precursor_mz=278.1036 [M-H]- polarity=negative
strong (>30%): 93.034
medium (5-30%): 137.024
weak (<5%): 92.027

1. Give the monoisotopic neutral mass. 279.1107
2. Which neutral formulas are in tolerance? C10H13F4N5 (+0.6 ppm), C14H17NO5 (+0.7 ppm), C15H21NS2 (-2.4 ppm), C9H18ClN5O3 (+3.8 ppm), C7H15ClFN9 (-5.1 ppm); 18 CHNOPSFCl formulas within 10 ppm
3. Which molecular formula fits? C14H17NO5
4. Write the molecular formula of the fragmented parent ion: C14H16NO5-
5. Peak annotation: 137.024 C7H5O3-; 93.034 C6H5O-
6. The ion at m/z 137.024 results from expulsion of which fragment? C7H11NO2
7. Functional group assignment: carboxylic acid, amide, alcohol, benzene ring
8. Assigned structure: O=C(O)c1ccc(OCCNC(=O)C2CC(O)C2)cc1
9. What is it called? 4-(2-{[(1s,3s)-3-hydroxycyclobutyl]formamido}ethoxy)benzoic acid
10. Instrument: Bruker timsTOF Pro 2
11. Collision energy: 40 eV
12. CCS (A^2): 174.0
